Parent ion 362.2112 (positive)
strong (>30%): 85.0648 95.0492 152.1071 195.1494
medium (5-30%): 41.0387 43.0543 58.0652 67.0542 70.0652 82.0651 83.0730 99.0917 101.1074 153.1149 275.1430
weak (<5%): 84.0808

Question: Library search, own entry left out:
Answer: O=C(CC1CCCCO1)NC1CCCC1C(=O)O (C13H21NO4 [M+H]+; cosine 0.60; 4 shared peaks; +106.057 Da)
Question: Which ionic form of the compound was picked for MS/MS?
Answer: [M+NH4]+
Question: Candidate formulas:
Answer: C16H25F5O2 (-0.3 ppm), C16H28N2O4S (+1.2 ppm), C11H23F3N6O3 (-2.9 ppm), C18H30Cl2N2 (-3.6 ppm), C10H29N6O3PS (+4.1 ppm); 25 CHNOPSFCl formulas within 5 ppm
Question: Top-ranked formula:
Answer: C16H28N2O4S
Question: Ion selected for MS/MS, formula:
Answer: C16H32N3O4S+
Question: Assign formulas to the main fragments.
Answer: 195.1494 C11H19N2O+; 152.1071 C9H14NO+; 95.0492 C6H7O+; 85.0648 C5H9O+; 83.0730 C5H9N+
Question: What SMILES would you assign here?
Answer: C1CCCC1(C(=O)N1CCCN(C(=O)C(C)C)CC1)S(C)(=O)=O
Question: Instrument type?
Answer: Orbitrap ID-X
Question: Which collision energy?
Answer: NCE 60
